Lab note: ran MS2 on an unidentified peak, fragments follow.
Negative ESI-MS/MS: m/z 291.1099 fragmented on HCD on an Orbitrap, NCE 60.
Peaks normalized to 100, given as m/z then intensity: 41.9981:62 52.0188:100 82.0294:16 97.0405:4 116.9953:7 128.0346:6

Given [M-H]-, one obtains M = 291.1099 + 1.0073 = 292.1172 Da.
There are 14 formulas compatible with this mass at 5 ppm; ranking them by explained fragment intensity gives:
C13H16N4O4 +0.1 ppm, 96%
C11H18F2N4OS +0.8 ppm, 96%
C8H17ClN8O2 +3.0 ppm, 96%
C10H17FN4O5 -3.8 ppm, 96%
C13H22ClFN2S -1.5 ppm, 55%
Coverage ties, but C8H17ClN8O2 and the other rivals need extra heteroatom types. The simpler C13H16N4O4 is right (+0.1 ppm; RDBE 8).
Fragment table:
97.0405 C4H5N2O-, loss of C9H10N2O3
82.0294 C4H4NO-, loss of C9H11N3O3
52.0188 C3H2N-, loss of C10H13N3O4
41.9981 CNO-, loss of C12H15N3O3; cyanate
Portions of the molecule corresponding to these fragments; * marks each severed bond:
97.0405 *c1ccc(=O)n(*)n1
This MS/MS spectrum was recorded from CCCn1nc(C(=O)NC2CCC(=O)NC2=O)ccc1=O, which has the formula C13H16N4O4.
